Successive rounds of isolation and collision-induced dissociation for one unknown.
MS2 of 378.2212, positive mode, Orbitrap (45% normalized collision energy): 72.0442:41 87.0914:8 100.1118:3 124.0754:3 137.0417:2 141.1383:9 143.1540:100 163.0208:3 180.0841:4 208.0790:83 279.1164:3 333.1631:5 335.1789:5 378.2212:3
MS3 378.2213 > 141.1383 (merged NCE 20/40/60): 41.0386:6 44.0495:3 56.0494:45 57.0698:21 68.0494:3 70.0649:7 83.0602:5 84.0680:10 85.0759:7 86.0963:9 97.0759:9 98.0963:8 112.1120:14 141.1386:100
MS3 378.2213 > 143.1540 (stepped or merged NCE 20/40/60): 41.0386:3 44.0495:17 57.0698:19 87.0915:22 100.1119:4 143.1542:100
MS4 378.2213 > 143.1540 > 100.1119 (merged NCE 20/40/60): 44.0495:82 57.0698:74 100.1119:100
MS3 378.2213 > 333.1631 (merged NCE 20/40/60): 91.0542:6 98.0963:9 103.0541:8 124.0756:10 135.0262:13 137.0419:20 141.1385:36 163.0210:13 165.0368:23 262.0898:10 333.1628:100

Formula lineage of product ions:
C20H32N3O2S+ -(C12H15NO2S)-> C8H17N2+
C20H32N3O2S+ -(C12H13NO2S)-> C8H19N2+ -(C2H5N)-> C6H14N+
C20H32N3O2S+ -(C2H7N)-> C18H25N2O2S+
ADDUCT	[M+H]+
FORMULA	C20H31N3O2S
SMILES	CC(C)CN1CCN(C(=O)C2CCc3sc(C(=O)N(C)C)cc3C2)CC1
NAME	N,N-DIMETHYL-5-[4-(2-METHYLPROPYL)PIPERAZINE-1-CARBONYL]-4,5,6,7-TETRAHYDRO-1-BENZOTHIOPHENE-2-CARBOXAMIDE
